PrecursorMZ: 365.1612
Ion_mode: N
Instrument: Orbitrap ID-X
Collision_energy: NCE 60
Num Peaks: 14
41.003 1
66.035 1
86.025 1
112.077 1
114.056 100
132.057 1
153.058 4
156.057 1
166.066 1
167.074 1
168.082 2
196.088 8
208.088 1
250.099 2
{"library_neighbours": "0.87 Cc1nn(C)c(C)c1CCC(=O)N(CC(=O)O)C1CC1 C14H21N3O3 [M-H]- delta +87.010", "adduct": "[M-H]-", "formula": "C20H22N4O3", "fragments": "196.088 C12H10N3-; 114.056 C5H8NO2-", "smiles": "C(=O)(O)C1CCCN1C(=O)CCc1c(C)nc2c3ccccc3nn2c1C"}
